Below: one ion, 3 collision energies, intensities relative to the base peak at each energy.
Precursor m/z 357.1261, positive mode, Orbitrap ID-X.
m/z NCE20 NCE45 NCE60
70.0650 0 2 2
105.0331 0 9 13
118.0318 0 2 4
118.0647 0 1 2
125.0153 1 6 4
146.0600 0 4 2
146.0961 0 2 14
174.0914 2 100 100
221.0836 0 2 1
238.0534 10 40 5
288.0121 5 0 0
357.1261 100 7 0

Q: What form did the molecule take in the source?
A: [M+H]+
Q: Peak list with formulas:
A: 238.0534 C11H12NO3S+, 105.0331 C7H5O+
Q: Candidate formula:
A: C19H20N2O3S
Q: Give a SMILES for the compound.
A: O=C(c1ccc(S(=O)(=O)N2CCCC2)cc1)N1CCc2ccccc21
